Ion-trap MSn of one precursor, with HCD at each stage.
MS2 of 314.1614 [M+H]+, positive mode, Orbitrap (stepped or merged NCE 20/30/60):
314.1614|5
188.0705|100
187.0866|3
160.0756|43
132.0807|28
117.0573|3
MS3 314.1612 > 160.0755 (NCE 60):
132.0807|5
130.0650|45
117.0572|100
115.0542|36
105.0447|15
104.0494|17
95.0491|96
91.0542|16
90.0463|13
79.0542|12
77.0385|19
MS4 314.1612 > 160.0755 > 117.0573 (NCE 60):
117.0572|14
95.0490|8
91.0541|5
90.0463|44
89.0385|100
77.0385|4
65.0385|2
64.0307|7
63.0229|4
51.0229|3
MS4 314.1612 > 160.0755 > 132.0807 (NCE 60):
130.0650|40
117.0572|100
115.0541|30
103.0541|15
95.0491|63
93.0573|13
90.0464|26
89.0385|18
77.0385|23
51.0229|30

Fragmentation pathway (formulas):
C16H20N5O2+ -(C6H10N4O)-> C10H10NO+ -(C2H3O)-> C8H7N+
C16H20N5O2+ -(C6H10N4O)-> C10H10NO+ -(CO)-> C9H10N+
Formula	C16H19N5O2
Name	N-[1-(4-methyl-4H-1,2,4-triazol-3-yl)ethyl]-2-(2-oxopyrrolidin-1-yl)benzamide
Smiles	CC(NC(=O)c1ccccc1N1CCCC1=O)c1nncn1C
